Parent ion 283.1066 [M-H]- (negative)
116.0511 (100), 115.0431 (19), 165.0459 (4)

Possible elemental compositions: C10H21ClN2O5 (-0.1 ppm), C14H15F3N2O (+0.8 ppm), C16H16N2O3 (-7.8 ppm); 29 CHNOPSFCl formulas within 10 ppm. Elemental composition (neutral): C14H15F3N2O. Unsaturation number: 7. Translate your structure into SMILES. CCN(CCC(F)(F)F)C(=O)c1cc2ccccc2[nH]1. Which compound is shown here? N-ethyl-N-(3,3,3-trifluoropropyl)-1H-indole-2-carboxamide. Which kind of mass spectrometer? Bruker timsTOF Pro 2. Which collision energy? 60 eV. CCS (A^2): 161.1.
